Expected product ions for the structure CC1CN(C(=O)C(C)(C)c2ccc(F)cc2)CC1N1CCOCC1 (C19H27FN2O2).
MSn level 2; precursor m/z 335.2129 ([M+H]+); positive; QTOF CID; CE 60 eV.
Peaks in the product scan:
m/z 83.029 ... 5, 97.045 ... 3, 109.045 ... 100, 121.045 ... 2, 137.076 ... 24
Collision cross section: 175.1
